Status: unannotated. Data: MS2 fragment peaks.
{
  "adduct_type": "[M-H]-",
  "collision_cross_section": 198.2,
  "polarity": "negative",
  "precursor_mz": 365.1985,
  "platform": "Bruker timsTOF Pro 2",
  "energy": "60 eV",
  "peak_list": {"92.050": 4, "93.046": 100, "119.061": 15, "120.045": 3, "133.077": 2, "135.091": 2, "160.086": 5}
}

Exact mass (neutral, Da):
366.2056
Any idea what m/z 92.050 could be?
C6H6N-
Elemental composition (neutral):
C21H26N4O2
Number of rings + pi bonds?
11
Elucidated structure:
CC(C)Nc1ncccc1C(=O)NC1CCN(C(=O)c2ccccc2)CC1
Title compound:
N-(1-benzoylpiperidin-4-yl)-2-[(propan-2-yl)amino]pyridine-3-carboxamide
